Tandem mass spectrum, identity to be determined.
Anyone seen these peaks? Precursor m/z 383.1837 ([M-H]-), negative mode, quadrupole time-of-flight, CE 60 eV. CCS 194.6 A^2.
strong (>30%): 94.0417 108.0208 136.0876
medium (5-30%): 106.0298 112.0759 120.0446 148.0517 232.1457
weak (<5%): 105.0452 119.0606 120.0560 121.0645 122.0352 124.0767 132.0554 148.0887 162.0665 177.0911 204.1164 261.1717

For [M-H]- the neutral molecule weighs 383.1837 + 1.0073 = 384.1910.
Mass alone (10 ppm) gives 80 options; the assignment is C19H24N6O3, error 0.0 ppm, RDBE 11.
Major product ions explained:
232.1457 C13H18N3O-, loss of C6H5N3O2
148.0517 C7H6N3O-, loss of C12H17N3O2
136.0876 C7H10N3-, loss of C12H13N3O3
112.0759 C6H10NO-, loss of C13H13N5O2
108.0208 C4H2N3O-, loss of C15H21N3O2
105.0452 C6H5N2-, loss of C13H18N4O3
94.0417 C4H4N3-, loss of C15H19N3O3
Result: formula C19H24N6O3, SMILES O=C(O)c1cnc(N2CCCC(c3n[nH]cc3NC(=O)C3CCCC3)C2)cn1
